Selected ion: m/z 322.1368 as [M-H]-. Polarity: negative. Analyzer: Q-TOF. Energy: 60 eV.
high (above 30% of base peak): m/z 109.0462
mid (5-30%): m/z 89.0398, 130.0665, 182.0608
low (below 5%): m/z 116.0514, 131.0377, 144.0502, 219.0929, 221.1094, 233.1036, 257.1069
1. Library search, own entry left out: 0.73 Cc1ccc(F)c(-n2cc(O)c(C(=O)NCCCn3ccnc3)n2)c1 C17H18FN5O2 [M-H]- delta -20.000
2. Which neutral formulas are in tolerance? C21H22ClN (0.0 ppm), C13H26ClN3O2S (+2.0 ppm), C19H18FN3O (+2.1 ppm), C17H23FNO2P (-3.0 ppm), C14H21N5O2S (+7.7 ppm); 36 CHNOPSFCl formulas within 10 ppm
3. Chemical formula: C19H18FN3O
4. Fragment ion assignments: 131.0377 C8H5NO-, 109.0462 C7H6F-, 89.0398 C7H5-
5. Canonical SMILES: Cc1ccc(-n2nc(C)cc2NC(=O)Cc2ccccc2F)cc1
